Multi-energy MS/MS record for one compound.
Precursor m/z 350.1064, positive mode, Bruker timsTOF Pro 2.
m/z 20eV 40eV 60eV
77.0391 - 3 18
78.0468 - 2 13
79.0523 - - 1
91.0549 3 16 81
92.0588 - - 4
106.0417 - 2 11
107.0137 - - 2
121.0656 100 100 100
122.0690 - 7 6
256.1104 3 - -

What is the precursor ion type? [M+H]+. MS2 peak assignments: 121.0656 C8H9O+; 106.0417 C7H6O+; 91.0549 C7H7+; 78.0468 C6H6+; 77.0391 C6H5+. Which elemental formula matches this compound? C17H19NO5S. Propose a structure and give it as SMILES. COc1cccc(CN(C)S(=O)(=O)c2ccc3c(c2)OCCO3)c1. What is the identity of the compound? N-[(3-methoxyphenyl)methyl]-N-methyl-2,3-dihydro-1,4-benzodioxine-6-sulfonamide.
